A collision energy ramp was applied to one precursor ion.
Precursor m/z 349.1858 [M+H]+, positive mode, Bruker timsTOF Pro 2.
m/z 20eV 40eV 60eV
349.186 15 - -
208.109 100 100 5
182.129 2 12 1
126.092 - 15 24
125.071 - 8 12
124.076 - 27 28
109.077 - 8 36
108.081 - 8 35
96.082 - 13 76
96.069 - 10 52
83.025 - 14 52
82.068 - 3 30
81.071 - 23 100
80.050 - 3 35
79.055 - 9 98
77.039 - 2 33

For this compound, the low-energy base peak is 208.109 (C10H14N3O2+) and the high-energy base peak is 81.071 (C6H9+).
Assign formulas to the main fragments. 208.109 C10H14N3O2+, 126.092 C7H12NO+, 125.071 C6H9N2O+, 124.076 C7H10NO+, 96.082 C6H10N+, 96.069 C5H8N2+, 81.071 C6H9+
Suggest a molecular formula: C15H23F3N4O2
Suggested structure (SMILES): Cc1noc(CC2CCCN(C(=O)NC(C(C)C)C(F)(F)F)C2)n1
Which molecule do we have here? 3-[(3-methyl-1,2,4-oxadiazol-5-yl)methyl]-N-[(2S)-1,1,1-trifluoro-3-methylbutan-2-yl]piperidine-1-carboxamide
